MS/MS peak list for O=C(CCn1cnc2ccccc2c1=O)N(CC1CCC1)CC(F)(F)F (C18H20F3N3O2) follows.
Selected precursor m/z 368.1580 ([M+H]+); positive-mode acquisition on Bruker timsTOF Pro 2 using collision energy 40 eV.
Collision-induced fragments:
106.0103 40 C3H2F2NO+
124.0374 4 C4H5F3N+
126.0165 88 C3H3F3NO+
134.0415 3 C5H6F2NO+
136.0372 3 C5H5F3N+
147.0556 13 C8H7N2O+
154.0478 100 C5H7F3NO+
201.0664 9 C11H9N2O2+
222.1103 13 C10H15F3NO+
Ion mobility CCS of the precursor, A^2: 181.8
